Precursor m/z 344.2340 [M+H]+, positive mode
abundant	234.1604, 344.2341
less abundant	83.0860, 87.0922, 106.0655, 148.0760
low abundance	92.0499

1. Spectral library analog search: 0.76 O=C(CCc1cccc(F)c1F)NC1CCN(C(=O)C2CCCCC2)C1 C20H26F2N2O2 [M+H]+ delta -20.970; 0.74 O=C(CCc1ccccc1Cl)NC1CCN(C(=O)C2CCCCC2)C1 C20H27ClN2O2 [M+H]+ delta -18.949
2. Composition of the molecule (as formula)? C20H29N3O2
3. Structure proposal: CC(CC(=O)N1CCN(C(=O)C2CCCCC2)CC1)c1cccnc1
4. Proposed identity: 1-(4-cyclohexanecarbonylpiperazin-1-yl)-3-(pyridin-3-yl)butan-1-one
5. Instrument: Bruker timsTOF Pro 2
6. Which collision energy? stepped 20/40/60 eV
7. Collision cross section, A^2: 180.8
